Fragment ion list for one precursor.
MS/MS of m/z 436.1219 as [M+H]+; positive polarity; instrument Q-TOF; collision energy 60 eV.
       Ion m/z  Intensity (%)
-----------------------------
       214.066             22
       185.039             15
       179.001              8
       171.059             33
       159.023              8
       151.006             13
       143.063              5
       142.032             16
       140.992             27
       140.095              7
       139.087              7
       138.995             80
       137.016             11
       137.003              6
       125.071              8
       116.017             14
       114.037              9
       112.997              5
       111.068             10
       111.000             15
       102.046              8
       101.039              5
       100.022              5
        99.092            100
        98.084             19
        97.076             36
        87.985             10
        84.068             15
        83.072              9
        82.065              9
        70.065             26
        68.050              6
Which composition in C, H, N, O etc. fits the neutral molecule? C19H22ClN5O3S
In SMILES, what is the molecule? O=C(CN1CCN(C(=O)CSc2nnc(-c3ccccc3Cl)o2)CC1)NC1CC1
